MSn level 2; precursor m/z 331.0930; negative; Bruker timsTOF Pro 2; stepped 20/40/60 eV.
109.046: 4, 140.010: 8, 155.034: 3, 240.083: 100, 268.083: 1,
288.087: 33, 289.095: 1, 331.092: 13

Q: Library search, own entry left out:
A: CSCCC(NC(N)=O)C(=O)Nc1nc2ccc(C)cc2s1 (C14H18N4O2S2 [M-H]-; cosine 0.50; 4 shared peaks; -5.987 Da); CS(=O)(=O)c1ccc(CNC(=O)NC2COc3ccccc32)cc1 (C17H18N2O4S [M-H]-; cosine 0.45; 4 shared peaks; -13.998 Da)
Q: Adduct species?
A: [M-H]-
Q: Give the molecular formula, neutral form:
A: C17H17FN2O2S
Q: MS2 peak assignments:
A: 288.087 C16H15FNOS-; 240.083 C15H11FNO-; 140.010 C7H5FS-; 109.046 C7H6F-
Q: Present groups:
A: amide, thioether, benzene ring, aryl fluoride
Q: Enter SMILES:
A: CSCc1cc(C(=O)NC(C(N)=O)c2ccccc2)ccc1F
